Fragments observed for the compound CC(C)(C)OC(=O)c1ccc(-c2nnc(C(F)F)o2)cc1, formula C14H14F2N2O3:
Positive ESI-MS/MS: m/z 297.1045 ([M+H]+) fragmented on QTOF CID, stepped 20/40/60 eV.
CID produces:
{"mz": [241.0424, 149.0247, 121.0288, 65.0393, 93.0341], "h": [100, 85, 19, 3, 3], "assignment": ["C10H7F2N2O3+", "", "C7H5O2+", "", ""]}
CCS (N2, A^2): 175.3
